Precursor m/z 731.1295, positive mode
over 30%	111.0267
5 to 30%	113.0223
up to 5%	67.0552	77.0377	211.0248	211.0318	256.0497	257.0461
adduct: [2M+H]+
formula: C16H16ClN3O3S
precursor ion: C32H33Cl2N6O6S2+
fragments: 111.0267 C6H7S+
rdbe: 10
smiles: CC(=O)Nc1ccc(NC(=O)C(=O)NC(C)c2cccs2)cc1Cl
instrument: Bruker timsTOF Pro 2
collision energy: 60 eV
ccs: 263.3
